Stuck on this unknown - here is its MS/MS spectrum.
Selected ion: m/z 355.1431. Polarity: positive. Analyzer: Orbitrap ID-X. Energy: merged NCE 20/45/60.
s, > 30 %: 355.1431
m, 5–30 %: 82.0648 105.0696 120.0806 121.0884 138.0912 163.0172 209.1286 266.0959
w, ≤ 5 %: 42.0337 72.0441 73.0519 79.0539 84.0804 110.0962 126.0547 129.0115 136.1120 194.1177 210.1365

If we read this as [M+H]+, the neutral should be 355.1431 - 1.0073 = 354.1358 Da.
We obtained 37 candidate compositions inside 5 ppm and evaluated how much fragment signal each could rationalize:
C15H22N4O4S -1.0 ppm, 100%
C13H16F2N8O2 -1.7 ppm, 96%
C15H19F5N2O2 -2.4 ppm, 96%
C23H18N2O2 -2.8 ppm, 96%
In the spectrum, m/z 129.0115 is attributed to C4H5N2OS+ from C15H22N4O4S, which C23H18N2O2 cannot reproduce.
Most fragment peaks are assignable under C15H22N4O4S, so it is kept (-1.0 ppm, RDBE 7).
Breaking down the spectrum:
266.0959 C12H16N3O2S+, loss of C3H7NO2
209.1286 C11H17N2O2+, loss of C4H6N2O2S
138.0912 C8H12NO+, loss of C7H11N3O3S
121.0884 C8H11N+, loss of C7H12N3O4S
120.0806 C8H10N+, loss of C7H13N3O4S
105.0696 C8H9+, loss of C7H14N4O4S
82.0648 C5H8N+, loss of C10H15N3O4S
Answer: C15H22N4O4S, N1(C)CC2(CC3CCC(C2)N3S(=O)(=O)c2cn(C)cn2)OCC1=O
